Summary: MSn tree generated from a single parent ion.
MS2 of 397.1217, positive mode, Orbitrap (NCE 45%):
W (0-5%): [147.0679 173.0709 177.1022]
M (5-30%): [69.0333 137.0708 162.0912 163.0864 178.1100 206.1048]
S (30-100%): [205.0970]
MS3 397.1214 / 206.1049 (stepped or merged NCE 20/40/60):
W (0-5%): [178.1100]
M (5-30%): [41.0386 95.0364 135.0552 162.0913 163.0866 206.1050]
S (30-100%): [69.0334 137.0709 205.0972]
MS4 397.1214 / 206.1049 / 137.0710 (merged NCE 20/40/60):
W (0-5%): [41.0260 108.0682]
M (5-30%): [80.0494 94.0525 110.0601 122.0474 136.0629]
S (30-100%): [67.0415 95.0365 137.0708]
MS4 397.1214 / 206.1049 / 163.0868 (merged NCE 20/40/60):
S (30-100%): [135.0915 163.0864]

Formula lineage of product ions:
C21H21N2O4S+, minus C10H7O2S gives C11H14N2O2+, minus C4H5O gives C7H9N2O+
C21H21N2O4S+, minus C10H7O2S gives C11H14N2O2+, minus C2H3O gives C9H11N2O+
Adduct	[M+H]+
Formula	C21H20N2O4S
Smiles	C1(=O)CCCN1c1ccc(NS(=O)(=O)c2ccc3ccccc3c2)cc1OC
